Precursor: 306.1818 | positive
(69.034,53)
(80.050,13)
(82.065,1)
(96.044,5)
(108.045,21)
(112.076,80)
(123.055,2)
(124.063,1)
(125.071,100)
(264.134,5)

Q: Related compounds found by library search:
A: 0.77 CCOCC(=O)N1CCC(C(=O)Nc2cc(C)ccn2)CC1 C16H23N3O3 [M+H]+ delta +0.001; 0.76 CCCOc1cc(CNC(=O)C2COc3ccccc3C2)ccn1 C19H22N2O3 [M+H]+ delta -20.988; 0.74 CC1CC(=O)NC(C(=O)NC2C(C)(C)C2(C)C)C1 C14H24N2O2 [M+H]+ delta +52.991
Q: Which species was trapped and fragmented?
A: [M+H]+
Q: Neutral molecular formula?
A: C16H23N3O3
Q: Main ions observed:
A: 125.071 C6H9N2O+; 112.076 C6H10NO+; 69.034 C4H5O+
Q: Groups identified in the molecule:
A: amide; lactam; pyridine
Q: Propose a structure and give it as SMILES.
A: CCCOc1cc(CNC(=O)C2CC(C)CC(=O)N2)ccn1
Q: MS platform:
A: Bruker timsTOF Pro 2
Q: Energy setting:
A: 40 eV
Q: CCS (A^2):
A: 177.2
